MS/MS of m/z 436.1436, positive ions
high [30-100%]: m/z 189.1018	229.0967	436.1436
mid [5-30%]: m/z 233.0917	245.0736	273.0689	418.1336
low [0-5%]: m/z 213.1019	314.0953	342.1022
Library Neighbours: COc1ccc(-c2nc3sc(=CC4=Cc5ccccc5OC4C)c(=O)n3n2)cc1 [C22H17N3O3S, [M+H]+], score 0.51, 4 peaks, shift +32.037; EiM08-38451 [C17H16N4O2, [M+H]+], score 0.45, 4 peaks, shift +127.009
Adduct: [M+H]+
Neutral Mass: 435.1365
Candidate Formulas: C22H21N5O3S (-0.4 ppm), C14H23ClFN9O2S (-1.1 ppm), C24H22ClN3O3 (+3.1 ppm); 98 CHNOPSFCl formulas within 5 ppm
Formula: C22H21N5O3S
Fragments: 418.1336 C22H20N5O2S+; 229.0967 C13H13N2O2+; 189.1018 C11H13N2O+
Smiles: Cc1c(C(=O)CSc2n[nH]c(COc3ccccc3)n2)c(=O)n(-c2ccccc2)n1C
Instrument: Orbitrap ID-X
Collision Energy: 20% (normalized)
